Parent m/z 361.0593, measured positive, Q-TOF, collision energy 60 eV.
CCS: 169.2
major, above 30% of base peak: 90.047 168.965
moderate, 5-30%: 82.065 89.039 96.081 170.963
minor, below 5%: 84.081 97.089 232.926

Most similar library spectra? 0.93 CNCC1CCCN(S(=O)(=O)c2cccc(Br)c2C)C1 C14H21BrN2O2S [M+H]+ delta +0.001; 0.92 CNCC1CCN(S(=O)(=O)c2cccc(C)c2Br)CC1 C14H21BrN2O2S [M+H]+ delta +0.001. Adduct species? [M+H]+. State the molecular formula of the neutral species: C14H21BrN2O2S. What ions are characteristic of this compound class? 84.081 = tetrahydropyridinium (piperidine type). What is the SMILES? CNCC1CCCN(S(=O)(=O)c2cccc(C)c2Br)C1.
